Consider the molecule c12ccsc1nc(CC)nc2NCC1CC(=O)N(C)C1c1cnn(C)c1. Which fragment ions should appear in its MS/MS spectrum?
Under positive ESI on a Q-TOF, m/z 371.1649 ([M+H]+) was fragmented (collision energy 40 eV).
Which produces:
S [> 30 %]: [192.060]
M [5–30 %]: [95.061	121.076	135.092	161.071	163.033	180.114	194.056]
